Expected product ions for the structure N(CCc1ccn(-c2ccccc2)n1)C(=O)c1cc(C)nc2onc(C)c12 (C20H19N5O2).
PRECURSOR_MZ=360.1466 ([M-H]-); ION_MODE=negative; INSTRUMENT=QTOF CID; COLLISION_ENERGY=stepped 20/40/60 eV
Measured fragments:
m/z	I(rel)	ion
360.1474	100	C20H18N5O2-
106.0298	86
147.0560	73	C8H7N2O-
116.0509	28
333.1354	25
120.0457	18
212.0834	11	C12H10N3O-
163.0517	5	C8H7N2O2-
190.0636	5	C9H8N3O2-
